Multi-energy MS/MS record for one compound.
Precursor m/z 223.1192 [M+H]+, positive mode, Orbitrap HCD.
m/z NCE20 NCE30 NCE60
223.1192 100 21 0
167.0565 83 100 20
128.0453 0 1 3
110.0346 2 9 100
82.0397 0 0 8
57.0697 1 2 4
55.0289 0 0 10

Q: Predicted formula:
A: C10H14N4O2
Q: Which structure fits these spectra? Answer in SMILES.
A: CC(C)Cn1c(=O)n(C)c(=O)c2[nH]cnc21
Q: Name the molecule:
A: 3-Isobutyl-1-methylxanthine
